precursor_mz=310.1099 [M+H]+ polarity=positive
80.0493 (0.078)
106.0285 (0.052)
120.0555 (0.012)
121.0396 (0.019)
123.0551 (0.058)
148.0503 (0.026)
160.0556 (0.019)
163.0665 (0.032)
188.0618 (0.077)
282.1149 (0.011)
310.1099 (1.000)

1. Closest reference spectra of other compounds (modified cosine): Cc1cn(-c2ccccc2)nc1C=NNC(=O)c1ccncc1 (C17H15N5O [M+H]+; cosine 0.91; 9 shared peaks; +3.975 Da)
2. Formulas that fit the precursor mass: C16H12FN5O (+0.1 ppm), C18H16ClN3 (-2.1 ppm), C6H18F3N7S2 (+2.9 ppm), C7H18ClF2N5O4 (+3.5 ppm), C12H21Cl2N3O2 (+5.0 ppm); 21 CHNOPSFCl formulas within 5 ppm
3. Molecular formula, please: C16H12FN5O
4. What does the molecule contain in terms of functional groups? amide; benzene ring; pyridine; pyrazole; aryl fluoride
5. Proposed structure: O=C(NN=Cc1cn[nH]c1-c1ccc(F)cc1)c1ccncc1
6. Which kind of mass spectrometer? Orbitrap ID-X
7. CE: NCE 20%
